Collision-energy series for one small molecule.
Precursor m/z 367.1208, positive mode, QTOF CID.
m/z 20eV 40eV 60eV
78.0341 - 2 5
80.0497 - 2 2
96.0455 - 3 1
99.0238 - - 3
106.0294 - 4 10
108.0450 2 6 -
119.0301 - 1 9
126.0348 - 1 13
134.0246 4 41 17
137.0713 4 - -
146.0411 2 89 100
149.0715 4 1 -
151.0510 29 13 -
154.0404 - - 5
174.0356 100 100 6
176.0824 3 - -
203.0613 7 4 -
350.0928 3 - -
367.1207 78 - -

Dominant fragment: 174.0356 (C10H5FNO+) at low energy, 146.0411 (C9H5FN+) at high energy.
Q: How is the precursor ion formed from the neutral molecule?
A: [M+H]+
Q: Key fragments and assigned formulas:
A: 174.0356 C10H5FNO+, 146.0411 C9H5FN+
Q: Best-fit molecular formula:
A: C19H15FN4O3
Q: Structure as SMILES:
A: NC(=O)c1ncoc1C1C2CC1N(C(=O)c1cnc3ccc(F)cc3c1)C2
